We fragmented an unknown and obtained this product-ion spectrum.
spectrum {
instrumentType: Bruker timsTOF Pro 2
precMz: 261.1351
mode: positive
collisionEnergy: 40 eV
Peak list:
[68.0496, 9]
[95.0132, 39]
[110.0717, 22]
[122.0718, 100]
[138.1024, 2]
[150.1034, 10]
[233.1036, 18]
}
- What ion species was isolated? [M+H]+
- Any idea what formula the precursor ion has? C13H17N4O2+
- Which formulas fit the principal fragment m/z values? 233.1036 C11H13N4O2+, 150.1034 C8H12N3+, 122.0718 C6H8N3+, 110.0717 C5H8N3+, 95.0132 C5H3O2+
- Suggest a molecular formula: C13H16N4O2
- Translate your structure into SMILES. Cn1c(CNC(=O)c2ccco2)nnc1C1CCC1
